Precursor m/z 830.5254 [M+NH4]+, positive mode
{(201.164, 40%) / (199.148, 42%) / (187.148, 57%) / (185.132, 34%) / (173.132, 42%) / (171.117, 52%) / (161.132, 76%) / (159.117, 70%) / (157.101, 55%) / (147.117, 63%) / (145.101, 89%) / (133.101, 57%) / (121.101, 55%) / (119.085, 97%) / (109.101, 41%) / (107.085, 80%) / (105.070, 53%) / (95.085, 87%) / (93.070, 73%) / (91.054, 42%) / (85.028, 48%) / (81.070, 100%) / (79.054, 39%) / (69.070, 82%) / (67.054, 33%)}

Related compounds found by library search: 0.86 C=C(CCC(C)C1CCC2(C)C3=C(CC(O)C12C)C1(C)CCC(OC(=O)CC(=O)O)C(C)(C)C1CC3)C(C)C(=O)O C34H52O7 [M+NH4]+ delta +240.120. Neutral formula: C43H72O14. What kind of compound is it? Lipids and lipid-like molecules > Steroids and steroid derivatives > Steroidal glycosides. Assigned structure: COC1C=C2C(CCC(OC3OC(CO)C(O)C(O)C3O)C2(C)C)C2(C)CCC3(C)C(C(C)C(O)C(C=C(C)C)OC4OC(CO)C(O)C(O)C4O)CCC3(C)C12. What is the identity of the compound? Karaviloside V. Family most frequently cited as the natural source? Cucurbitaceae. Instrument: Orbitrap ID-X. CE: 60% (normalized).
